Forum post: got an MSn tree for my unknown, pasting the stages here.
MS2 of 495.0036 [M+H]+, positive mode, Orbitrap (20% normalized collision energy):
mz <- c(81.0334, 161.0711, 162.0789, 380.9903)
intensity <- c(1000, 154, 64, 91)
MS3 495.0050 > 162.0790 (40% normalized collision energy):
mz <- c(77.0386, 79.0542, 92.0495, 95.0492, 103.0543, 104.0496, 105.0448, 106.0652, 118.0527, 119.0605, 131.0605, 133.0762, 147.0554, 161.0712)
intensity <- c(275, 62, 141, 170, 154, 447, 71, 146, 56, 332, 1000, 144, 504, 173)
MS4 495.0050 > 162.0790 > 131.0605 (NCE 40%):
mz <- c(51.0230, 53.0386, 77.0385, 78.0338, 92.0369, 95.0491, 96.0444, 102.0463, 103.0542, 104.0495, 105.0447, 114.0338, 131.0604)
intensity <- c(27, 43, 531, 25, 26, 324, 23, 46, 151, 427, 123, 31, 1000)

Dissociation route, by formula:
C20H20BrN2O4S2+ -(C11H10BrO3S2)-> C9H10N2O+ -(CH3O)-> C8H7N2+
Formula	C20H19BrN2O4S2
Smiles	COc1ccc(C=NNS(=O)(=O)c2ccc(Br)cc2)cc1CSCc1ccco1
